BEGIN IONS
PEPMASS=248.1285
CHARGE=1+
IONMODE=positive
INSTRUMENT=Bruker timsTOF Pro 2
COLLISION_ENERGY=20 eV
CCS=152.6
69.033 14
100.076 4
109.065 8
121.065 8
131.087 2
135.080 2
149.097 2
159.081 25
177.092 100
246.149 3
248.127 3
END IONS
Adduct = [M+H-NH3]+
Formula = C14H20N2O3
Smiles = C(CCOc1cccc(C)c1)C(=O)N(C)CC(N)=O
